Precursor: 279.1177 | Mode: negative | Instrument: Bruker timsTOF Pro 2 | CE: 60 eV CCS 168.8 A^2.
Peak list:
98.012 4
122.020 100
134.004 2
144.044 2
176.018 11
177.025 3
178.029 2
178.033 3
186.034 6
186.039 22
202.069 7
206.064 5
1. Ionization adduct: [M-H]-
2. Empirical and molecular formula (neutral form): C14H20N2O2S
3. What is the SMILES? CSc1ccc(C)c(C(=O)NC(C(N)=O)C(C)C)c1
